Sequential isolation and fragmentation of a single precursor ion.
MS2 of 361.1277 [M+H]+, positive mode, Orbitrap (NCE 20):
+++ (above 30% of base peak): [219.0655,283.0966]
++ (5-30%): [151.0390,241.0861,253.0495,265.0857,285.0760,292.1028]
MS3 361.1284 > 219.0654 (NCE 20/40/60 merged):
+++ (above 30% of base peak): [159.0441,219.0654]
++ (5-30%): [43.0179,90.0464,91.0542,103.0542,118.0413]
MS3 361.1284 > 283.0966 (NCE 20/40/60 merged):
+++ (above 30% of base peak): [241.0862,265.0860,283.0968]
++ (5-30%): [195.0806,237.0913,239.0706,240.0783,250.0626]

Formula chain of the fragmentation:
C19H21O7+ -(C7H10O3)-> C12H11O4+
C19H21O7+ -(C2H6O3)-> C17H15O4+
Formula	C19H20O7
Smiles	COC(=O)C1C(CC(C)=O)C=CC(O)C12Oc1cc(C)cc(O)c1C2=O
